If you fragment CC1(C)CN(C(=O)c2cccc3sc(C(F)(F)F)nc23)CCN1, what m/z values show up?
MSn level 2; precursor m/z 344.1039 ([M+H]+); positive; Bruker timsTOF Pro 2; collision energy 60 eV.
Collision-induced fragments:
m/z | relative abundance | annotation
----- | ----- | -----
106.996 | 10 | 
132.999 | 32 | 
201.994 | 69 | C8H3F3NS+
208.998 | 100 | C9H3F2N2S+
210.996 | 4 | 
229.005 | 39 | C9H4F3N2S+
229.989 | 45 | C9H3F3NOS+
229.999 | 6 | 
231.001 | 4 | 
231.985 | 2 | 
CCS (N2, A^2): 166.9
